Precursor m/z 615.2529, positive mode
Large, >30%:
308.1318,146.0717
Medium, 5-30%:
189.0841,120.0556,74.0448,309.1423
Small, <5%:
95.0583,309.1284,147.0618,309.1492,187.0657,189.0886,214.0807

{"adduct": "[2M+H]+", "formula": "C17H14FN5", "fragments": "308.1318 C17H15FN5+, 189.0841 C11H10FN2+, 146.0717 C8H8N3+", "groups": "benzene ring; pyridine; aryl fluoride", "smiles": "CC(Nc1ccc2ccc(F)cc2n1)c1nnc2ccccn12", "instrument": "Bruker timsTOF Pro 2", "collision_energy": "stepped 20/40/60 eV"}
